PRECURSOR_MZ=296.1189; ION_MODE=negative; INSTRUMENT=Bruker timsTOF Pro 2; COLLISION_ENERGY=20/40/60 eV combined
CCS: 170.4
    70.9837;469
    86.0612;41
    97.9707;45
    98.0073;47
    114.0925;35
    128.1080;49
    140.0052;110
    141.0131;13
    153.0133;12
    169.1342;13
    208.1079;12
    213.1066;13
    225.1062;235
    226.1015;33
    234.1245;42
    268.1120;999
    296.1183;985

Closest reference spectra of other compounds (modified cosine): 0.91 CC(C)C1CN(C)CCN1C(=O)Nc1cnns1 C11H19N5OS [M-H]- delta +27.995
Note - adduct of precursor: [M-H]-
Give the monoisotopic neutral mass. 297.1259
Which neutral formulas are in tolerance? C10H13F2N9 (-0.1 ppm), C12H19N5O2S (+0.8 ppm), C9H17F2N5O4 (+4.4 ppm); 26 CHNOPSFCl formulas within 10 ppm
Which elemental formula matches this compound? C12H19N5O2S
Major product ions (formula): 128.1080 C7H14NO-; 114.0925 C6H12NO-; 86.0612 C4H8NO-
Report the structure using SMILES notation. CC(C)C(=O)N1CCCN(C(=O)Nc2cnns2)CC1
